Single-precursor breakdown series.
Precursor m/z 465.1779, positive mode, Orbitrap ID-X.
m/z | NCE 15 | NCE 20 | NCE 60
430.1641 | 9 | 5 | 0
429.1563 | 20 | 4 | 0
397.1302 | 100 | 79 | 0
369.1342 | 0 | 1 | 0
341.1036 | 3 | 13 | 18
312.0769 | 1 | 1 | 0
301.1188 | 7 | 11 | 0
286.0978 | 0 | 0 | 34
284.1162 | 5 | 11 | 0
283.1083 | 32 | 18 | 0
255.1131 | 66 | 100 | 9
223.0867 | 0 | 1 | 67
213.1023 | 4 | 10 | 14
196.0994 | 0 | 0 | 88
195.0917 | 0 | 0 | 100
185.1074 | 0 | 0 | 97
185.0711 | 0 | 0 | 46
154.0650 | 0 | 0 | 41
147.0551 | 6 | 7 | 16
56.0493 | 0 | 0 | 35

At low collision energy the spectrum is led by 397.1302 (C23H17N4O3+); at high energy, 195.0917 (C13H11N2+) takes over.
adduct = [M+H]+
fragments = 429.1563 C24H21N4O4+, 397.1302 C23H17N4O3+, 341.1036 C20H13N4O2+, 301.1188 C16H17N2O4+, 286.0978 C18H12N3O+, 283.1083 C16H15N2O3+, 255.1131 C15H15N2O2+, 223.0867 C14H11N2O+
formula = C24H24N4O6
smiles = c12ccccc1C(O)(CC(C(=O)OC)n1cnc3ccccc3c1=O)C1N2C(=O)C(C)(C)N1O
name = Tryptoquivaline R
